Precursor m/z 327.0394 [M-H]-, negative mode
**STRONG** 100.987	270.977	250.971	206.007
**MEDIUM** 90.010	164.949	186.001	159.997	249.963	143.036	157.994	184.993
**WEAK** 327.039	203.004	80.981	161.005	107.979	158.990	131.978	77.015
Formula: C12H13FN4O2S2
Rdbe: 8
Groups: nitrile, sulfonamide, thiophene, pyrazole, aryl fluoride
Smiles: CC(C)(C)n1cc(C#N)c(NS(=O)(=O)c2sccc2F)n1
Instrument: Bruker timsTOF Pro 2
Collision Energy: 40 eV
Ccs: 171.5
